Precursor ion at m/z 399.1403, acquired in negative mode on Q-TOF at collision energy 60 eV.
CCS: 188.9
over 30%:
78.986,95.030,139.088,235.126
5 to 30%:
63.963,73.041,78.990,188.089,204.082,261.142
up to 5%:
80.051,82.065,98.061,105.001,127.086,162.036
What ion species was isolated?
[M+HCOO]-
Which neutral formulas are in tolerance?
C11H23ClN6O5 (+0.7 ppm), C12H18F4N6O2 (-1.8 ppm), C17H23FN2O3S (+2.1 ppm), C16H28ClFO3S (-3.0 ppm), C14H25Cl2FN4O (+8.9 ppm); 76 CHNOPSFCl formulas within 10 ppm
Assigned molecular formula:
C17H23FN2O3S
Exercise: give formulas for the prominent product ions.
235.126 C13H16FN2O-, 139.088 C7H11N2O-, 95.030 C6H4F-
What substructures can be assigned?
amide; sulfone; tertiary amine; benzene ring; aryl fluoride
Elucidated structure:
O=C(CN1CCS(=O)(=O)CC1)NC1(c2ccc(F)cc2)CCCC1
Compound:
2-(1,1-dioxo-1lambda6-thiomorpholin-4-yl)-N-[1-(4-fluorophenyl)cyclopentyl]acetamide
